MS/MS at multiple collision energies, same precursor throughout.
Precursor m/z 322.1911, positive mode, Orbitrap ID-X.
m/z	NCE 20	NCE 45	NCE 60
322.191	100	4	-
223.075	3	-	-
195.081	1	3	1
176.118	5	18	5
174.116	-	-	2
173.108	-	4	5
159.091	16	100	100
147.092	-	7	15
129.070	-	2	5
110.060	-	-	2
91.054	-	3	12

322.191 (C20H24N3O+) rules the low-energy spectrum, and 159.091 (C10H11N2+) rules the high-energy one.
Anyone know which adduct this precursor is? [M+H]+
Which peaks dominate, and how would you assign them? 176.118 C10H14N3+, 159.091 C10H11N2+, 147.092 C9H11N2+, 91.054 C7H7+
Give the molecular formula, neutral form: C20H23N3O
Give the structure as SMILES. Cc1cccn2cc(CCNC(=O)CCCc3ccccc3)nc12
